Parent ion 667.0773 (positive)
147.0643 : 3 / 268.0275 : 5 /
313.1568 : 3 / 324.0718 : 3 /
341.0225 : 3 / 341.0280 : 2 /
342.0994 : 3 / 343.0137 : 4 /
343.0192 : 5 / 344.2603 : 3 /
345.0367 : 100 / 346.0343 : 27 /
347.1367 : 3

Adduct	[2M+Na]+
Formula	C14H14N2O3S2
Instrument	Bruker timsTOF Pro 2
Collision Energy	40 eV
Ccs	234.8
